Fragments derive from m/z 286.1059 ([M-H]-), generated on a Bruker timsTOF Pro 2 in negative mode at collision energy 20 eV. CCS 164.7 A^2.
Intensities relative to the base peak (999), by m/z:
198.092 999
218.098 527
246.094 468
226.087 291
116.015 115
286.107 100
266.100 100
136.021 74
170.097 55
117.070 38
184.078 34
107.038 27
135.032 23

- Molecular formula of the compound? C14H16F3NO2
- Top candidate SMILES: O=C(COCC(F)(F)F)NC1CC1Cc1ccccc1
- What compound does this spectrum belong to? N-(2-benzylcyclopropyl)-2-(2,2,2-trifluoroethoxy)acetamide
